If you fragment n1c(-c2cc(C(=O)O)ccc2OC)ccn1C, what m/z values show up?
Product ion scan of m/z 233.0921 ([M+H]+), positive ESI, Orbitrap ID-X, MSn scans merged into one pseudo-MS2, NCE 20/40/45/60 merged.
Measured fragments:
77.039 33 C6H5+
95.049 27 C6H7O+
103.054 16
131.049 100
131.060 25
145.076 63 C9H9N2+
146.084 36 C9H10N2+
174.079 67 C10H10N2O+
175.039 38
201.066 72 C11H9N2O2+
218.069 55 C11H10N2O3+
233.092 58 C12H13N2O3+
